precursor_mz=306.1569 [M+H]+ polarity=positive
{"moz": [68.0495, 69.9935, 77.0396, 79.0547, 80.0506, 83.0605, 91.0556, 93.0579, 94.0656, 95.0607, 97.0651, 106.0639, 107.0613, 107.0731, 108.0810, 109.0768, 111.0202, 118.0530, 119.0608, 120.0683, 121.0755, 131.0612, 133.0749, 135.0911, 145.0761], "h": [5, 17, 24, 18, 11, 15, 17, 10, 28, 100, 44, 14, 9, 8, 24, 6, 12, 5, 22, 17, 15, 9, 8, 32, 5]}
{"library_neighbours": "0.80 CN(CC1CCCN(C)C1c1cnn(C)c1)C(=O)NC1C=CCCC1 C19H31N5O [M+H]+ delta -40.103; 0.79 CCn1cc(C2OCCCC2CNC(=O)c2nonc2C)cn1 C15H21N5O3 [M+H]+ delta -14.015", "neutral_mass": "305.1488", "formula": "C14H19N5O3", "fragments": "135.0911 C8H11N2+; 97.0651 C6H9O+; 95.0607 C5H7N2+; 94.0656 C6H8N+; 77.0396 C6H5+", "smiles": "Cc1nonc1C(=O)NCC1CCCOC1c1cnn(C)c1", "instrument": "Bruker timsTOF Pro 2", "collision_energy": "60 eV", "ccs": "174.7"}
